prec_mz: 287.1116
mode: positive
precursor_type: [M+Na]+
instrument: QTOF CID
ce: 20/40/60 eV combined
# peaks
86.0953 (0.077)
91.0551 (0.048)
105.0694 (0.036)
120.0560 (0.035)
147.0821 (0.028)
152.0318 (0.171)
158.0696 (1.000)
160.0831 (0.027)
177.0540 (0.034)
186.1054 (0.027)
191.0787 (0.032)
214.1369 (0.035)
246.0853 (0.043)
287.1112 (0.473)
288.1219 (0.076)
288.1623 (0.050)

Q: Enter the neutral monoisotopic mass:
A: 264.1222
Q: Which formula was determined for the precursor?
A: C12H16N4NaO3+
Q: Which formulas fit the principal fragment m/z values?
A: 158.0696 C7H9N3Na+; 152.0318 C5H7NNaO3+; 120.0560 C6H6N3+
Q: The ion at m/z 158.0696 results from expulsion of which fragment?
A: C5H7NO3
Q: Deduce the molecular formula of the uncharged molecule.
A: C12H16N4O3
Q: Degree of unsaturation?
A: 7
Q: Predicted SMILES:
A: O=C(NCC1COCO1)Nc1ccc(C2CC2)nn1
